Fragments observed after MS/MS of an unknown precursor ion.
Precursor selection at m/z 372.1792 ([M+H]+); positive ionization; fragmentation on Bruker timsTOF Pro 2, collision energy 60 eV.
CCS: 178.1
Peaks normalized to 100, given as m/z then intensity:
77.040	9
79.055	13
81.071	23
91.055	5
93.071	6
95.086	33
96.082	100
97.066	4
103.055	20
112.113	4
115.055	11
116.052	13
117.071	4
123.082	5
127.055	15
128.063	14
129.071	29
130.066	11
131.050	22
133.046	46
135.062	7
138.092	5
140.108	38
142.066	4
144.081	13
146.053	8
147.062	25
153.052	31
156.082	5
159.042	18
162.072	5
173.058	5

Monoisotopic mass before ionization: 371.1708. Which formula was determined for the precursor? C19H25F3NO3+. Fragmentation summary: 140.108 C8H14NO+; 96.082 C6H10N+; 95.086 C7H11+. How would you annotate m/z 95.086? C7H11+. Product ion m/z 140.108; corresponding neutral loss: C11H11F3O2. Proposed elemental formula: C19H24F3NO3. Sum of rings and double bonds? 7. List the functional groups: carboxylic acid, amide, benzene ring, piperidine, trifluoromethyl. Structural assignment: CC(CC(=O)N1CCCC(CCC(=O)O)C1)c1ccccc1C(F)(F)F.
